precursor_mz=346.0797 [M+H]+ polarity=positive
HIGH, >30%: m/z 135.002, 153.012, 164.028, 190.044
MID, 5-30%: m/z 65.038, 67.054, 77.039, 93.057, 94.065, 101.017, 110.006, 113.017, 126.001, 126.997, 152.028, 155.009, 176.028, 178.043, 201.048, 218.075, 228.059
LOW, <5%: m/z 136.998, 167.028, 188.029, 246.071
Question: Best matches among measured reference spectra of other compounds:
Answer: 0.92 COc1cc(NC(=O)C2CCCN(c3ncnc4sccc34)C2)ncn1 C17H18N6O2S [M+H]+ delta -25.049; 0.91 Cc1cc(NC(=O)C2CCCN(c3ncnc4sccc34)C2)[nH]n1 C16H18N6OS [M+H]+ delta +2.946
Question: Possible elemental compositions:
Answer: C15H15N5OS2 (+1.8 ppm), C10H15F3N3O5P (+6.6 ppm), C9H20ClN5O3S2 (+8.2 ppm); 92 CHNOPSFCl formulas within 10 ppm
Question: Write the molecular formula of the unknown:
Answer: C15H15N5OS2
Question: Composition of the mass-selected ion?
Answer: C15H16N5OS2+
Question: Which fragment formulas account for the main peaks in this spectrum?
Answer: 190.044 C9H8N3S+; 164.028 C7H6N3S+; 153.012 C6H5N2OS+; 135.002 C6H3N2S+; 67.054 C5H7+
Question: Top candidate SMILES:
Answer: n1cnc2sccc2c1N1CCCC(C(=O)Nc2nccs2)C1
Question: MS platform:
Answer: Bruker timsTOF Pro 2
Question: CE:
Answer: 60 eV
Question: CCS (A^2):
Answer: 175.4
